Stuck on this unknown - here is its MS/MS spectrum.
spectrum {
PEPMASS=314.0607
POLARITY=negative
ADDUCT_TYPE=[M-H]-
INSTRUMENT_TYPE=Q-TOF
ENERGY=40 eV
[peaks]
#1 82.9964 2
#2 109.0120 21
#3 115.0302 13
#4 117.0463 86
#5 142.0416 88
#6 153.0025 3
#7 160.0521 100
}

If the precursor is [M-H]-, then M = 314.0607 + 1.0073 = 315.0680 Da.
Of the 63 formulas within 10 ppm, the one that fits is C15H13N3O3S (+0.7 ppm, RDBE 11).
Peak-by-peak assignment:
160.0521 C8H6N3O-, loss of C7H6O2S
153.0025 C7H5O2S-, loss of C8H7N3O
142.0416 C8H4N3-, loss of C7H8O3S
117.0463 C7H5N2-, loss of C8H7NO3S
115.0302 C7H3N2-, loss of C8H9NO3S
109.0120 C6H5S-, loss of C9H7N3O3
Interpreted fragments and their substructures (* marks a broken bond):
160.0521 *NC(=O)c1cccc2cn[nH]c12
153.0025 *C(CC(=O)O)c1cccs1
117.0463 *c1cccc2cn[nH]c12
115.0302 *c1cccc2cn[nH]c12
Conclusion: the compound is c1ccc2cn[nH]c2c1C(=O)NC(CC(=O)O)c1cccs1, formula C15H13N3O3S.
